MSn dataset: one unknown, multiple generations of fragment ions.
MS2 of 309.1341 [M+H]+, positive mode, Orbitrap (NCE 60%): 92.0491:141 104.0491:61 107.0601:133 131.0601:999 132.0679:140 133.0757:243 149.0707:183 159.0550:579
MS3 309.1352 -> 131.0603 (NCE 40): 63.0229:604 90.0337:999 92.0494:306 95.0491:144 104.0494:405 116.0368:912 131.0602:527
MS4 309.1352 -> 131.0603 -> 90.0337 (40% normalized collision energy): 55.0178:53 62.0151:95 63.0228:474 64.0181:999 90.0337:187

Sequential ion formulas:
C17H17N4O2+ -(C9H10N2O2)-> C8H7N2+ -(C2H3N)-> C6H4N+
Formula: C17H16N4O2
Smiles: CC(=O)Nc1ccc(NC(=O)c2cccc3ncn(C)c23)cc1
